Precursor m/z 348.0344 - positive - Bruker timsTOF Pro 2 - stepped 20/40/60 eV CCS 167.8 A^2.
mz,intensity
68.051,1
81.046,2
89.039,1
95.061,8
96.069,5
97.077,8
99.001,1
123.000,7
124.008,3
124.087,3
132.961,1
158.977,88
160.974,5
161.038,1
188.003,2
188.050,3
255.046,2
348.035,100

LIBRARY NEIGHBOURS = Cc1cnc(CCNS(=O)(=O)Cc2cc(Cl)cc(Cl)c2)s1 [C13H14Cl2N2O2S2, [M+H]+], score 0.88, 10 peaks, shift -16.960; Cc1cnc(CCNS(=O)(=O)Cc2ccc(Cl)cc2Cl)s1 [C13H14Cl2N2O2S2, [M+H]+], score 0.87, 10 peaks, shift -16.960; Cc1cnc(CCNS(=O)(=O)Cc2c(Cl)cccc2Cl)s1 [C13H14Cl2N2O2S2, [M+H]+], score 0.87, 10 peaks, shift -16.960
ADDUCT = [M+H]+
FORMULA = C13H15Cl2N3O2S
FRAGMENTS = 123.000 C7H4Cl+, 97.077 C5H9N2+, 96.069 C5H8N2+, 95.061 C5H7N2+
SMILES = Cc1cnn(C)c1S(=O)(=O)N(C)Cc1cc(Cl)cc(Cl)c1
